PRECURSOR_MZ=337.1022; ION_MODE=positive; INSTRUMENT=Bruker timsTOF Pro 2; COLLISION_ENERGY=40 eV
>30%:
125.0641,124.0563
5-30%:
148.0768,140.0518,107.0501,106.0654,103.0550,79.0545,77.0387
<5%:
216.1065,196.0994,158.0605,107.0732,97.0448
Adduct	[M+H]+
Formula	C16H17FN2O3S
Smiles	CC(=O)Nc1cc(S(=O)(=O)Nc2ccc(C)c(F)c2)ccc1C
Name	N-{5-[(3-fluoro-4-methylphenyl)sulfamoyl]-2-methylphenyl}acetamide
